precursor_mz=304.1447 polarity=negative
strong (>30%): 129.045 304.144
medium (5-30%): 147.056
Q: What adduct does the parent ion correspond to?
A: [M-H]-
Q: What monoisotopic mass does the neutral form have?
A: 305.1528
Q: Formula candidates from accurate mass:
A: C11H20F5N3O (-2.2 ppm), C12H16FN9 (+2.3 ppm), C19H19N3O (-2.7 ppm), C8H21F2N5O5 (+3.0 ppm); 10 CHNOPSFCl formulas within 5 ppm
Q: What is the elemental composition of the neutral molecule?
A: C19H19N3O
Q: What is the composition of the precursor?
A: C19H18N3O-
Q: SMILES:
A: CCCCc1ccc(NC(=O)c2ccc3nccnc3c2)cc1
Q: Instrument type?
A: Orbitrap ID-X
Q: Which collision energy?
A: stepped or merged NCE 20/45/60
